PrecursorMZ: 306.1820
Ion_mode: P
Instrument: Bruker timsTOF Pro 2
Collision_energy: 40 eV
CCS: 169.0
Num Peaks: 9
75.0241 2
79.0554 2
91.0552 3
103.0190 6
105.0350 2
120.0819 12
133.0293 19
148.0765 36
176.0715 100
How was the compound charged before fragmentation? [M+H]+
Monoisotopic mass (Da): 305.1739
Which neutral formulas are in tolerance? C13H24FN3O4 (-1.2 ppm), C16H23N3O3 (+2.6 ppm), C14H28NO4P (-2.9 ppm), C11H24ClN7O (+5.4 ppm), C16H23F4N (-6.4 ppm); 15 CHNOPSFCl formulas within 10 ppm
MolecularFormula: C16H23N3O3
Major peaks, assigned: 176.0715 C10H10NO2+, 148.0765 C9H10NO+, 133.0293 C8H5O2+, 120.0819 C8H10N+, 103.0190 C7H3O+, 91.0552 C7H7+
In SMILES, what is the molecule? CN(C)C(=O)c1cccc(C(=O)N2CC(O)C(N(C)C)C2)c1
Best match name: 3-[(3S,4S)-3-(dimethylamino)-4-hydroxypyrrolidine-1-carbonyl]-N,N-dimethylbenzamide
